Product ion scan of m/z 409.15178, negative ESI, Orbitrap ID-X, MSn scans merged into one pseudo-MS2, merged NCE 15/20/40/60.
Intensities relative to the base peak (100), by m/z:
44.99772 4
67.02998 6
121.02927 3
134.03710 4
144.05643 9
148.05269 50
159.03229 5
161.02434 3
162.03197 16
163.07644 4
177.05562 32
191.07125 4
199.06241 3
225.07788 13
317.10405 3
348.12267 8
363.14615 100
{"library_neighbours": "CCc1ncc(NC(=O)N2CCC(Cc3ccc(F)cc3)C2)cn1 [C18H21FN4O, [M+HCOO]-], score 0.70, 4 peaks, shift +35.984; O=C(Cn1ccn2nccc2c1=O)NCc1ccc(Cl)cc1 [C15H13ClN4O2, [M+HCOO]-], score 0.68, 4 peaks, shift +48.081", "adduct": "[M+HCOO]-", "neutral_mass": "364.1535", "formula": "C20H20N4O3", "fragments": "363.14615 C20H19N4O3-, 225.07788 C12H9N4O-, 177.05562 C10H9O3-", "smiles": "c1(-n2ccnc2)cc(CNC(=O)C2COc3ccc(OC)cc3C2)ccn1"}
